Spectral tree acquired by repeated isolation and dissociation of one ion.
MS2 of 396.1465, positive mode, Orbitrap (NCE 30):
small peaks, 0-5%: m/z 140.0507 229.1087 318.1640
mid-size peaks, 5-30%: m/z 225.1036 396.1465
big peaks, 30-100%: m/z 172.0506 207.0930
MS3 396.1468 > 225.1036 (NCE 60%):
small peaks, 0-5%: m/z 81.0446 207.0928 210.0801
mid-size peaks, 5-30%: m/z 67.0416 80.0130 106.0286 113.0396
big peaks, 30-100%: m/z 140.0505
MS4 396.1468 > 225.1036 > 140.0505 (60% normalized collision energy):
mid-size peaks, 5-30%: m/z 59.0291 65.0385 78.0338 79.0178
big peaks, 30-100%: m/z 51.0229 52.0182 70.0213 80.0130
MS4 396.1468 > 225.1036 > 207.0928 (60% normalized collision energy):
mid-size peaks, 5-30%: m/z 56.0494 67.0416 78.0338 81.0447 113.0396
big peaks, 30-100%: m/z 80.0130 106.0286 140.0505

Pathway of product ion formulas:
C20H19FN5O3+ -(C9H5N3O)-> C11H14FN2O2+ -(C4H7NO)-> C7H7FNO+
C20H19FN5O3+ -(C9H5N3O)-> C11H14FN2O2+ -(H2O)-> C11H12FN2O+
adduct: [M+H]+
formula: C20H18FN5O3
smiles: COc1ccc(C2=NOC(CNC(=O)c3cn[nH]c3-c3ccncc3)C2)cc1F
